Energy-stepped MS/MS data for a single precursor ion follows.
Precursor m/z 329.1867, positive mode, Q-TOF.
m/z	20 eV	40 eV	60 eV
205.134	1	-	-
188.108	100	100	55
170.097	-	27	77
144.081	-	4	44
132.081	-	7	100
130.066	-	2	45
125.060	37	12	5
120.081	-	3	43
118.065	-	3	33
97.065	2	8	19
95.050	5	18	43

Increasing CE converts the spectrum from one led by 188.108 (C12H14NO+) to one led by 132.081 (C9H10N+).
Question: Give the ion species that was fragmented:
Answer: [M+H]+
Question: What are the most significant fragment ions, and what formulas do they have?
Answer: 188.108 C12H14NO+; 170.097 C12H12N+; 144.081 C10H10N+; 132.081 C9H10N+; 130.066 C9H8N+; 125.060 C7H9O2+; 120.081 C8H10N+; 118.065 C8H8N+
Question: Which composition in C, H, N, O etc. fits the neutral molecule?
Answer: C19H24N2O3
Question: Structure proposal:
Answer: COCC(NC(C)c1cccc(N2CCCC2=O)c1)c1ccco1
